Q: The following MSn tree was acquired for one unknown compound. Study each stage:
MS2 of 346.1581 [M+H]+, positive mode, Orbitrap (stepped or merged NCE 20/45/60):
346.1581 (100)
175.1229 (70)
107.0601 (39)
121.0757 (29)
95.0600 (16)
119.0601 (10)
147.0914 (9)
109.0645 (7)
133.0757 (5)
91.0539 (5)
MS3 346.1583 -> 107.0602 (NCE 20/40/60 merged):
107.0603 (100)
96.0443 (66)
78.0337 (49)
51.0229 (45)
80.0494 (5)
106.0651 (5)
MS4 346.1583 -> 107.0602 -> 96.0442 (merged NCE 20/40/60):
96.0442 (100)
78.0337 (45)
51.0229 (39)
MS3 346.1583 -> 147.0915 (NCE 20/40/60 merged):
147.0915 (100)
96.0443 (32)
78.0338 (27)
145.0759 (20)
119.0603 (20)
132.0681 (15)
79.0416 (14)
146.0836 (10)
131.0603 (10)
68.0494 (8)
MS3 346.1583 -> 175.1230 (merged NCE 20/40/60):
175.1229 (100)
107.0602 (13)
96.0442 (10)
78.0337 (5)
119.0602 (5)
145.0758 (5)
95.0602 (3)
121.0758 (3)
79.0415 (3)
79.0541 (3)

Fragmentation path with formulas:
C18H24N3O2S+ -(C12H17NO2S)-> C6H7N2+
C18H24N3O2S+ -(C9H13NO2S)-> C9H11N2+
C18H24N3O2S+ -(C7H9NO2S)-> C11H15N2+
formula: C18H23N3O2S
smiles: Cc1cccc(S(=O)(=O)NCC2CCN(c3ccccn3)CC2)c1
